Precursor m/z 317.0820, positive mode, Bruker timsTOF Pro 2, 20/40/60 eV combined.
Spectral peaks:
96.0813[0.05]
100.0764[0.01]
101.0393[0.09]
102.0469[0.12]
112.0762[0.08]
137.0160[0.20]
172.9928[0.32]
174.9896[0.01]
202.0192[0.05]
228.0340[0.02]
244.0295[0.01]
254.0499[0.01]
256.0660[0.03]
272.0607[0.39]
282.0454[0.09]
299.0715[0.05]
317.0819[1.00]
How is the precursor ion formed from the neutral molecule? [M+H]+. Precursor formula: C14H19Cl2N2O2+. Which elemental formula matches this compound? C14H18Cl2N2O2. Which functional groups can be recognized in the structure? amide; alcohol; tertiary amine; benzene ring; piperidine; aryl chloride. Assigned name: 1-[2-(3,5-dichlorophenyl)ethyl]-3-hydroxypiperidine-3-carboxamide. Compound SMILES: NC(=O)C1(O)CCCN(CCc2cc(Cl)cc(Cl)c2)C1.
